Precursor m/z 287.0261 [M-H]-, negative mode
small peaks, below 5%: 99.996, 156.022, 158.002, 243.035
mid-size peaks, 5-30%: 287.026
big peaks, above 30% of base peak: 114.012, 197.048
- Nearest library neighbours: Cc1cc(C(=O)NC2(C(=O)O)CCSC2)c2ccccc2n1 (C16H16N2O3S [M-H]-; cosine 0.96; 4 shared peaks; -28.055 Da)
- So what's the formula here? C11H13ClN2O3S
- What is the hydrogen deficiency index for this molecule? 6
- Name: 3-(4-chloro-1-methyl-1H-pyrrole-2-amido)thiolane-3-carboxylic acid
- Propose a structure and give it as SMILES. Cn1cc(Cl)cc1C(=O)NC1(C(=O)O)CCSC1
- Instrument: Orbitrap ID-X
- CE: stepped or merged NCE 20/30/60
